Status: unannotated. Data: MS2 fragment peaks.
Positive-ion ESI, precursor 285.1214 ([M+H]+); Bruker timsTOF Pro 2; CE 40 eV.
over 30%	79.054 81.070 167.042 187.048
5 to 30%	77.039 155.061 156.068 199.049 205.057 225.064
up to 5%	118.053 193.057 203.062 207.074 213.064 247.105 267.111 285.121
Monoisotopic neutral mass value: 284.1136. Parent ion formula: C14H16F3N2O+. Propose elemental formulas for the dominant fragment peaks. 187.048 C8H6F3N2+; 167.042 C8H5F2N2+; 81.070 C6H9+. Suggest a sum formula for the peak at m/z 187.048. C8H6F3N2+. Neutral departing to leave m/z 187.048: C6H10O. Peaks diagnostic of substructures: 77.039 = phenyl. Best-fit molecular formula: C14H15F3N2O. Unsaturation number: 7. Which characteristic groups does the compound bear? alcohol; aniline nitrogen; nitrile; benzene ring; trifluoromethyl. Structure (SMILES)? C1C(O)CCCC1Nc1ccc(C#N)c(C(F)(F)F)c1.
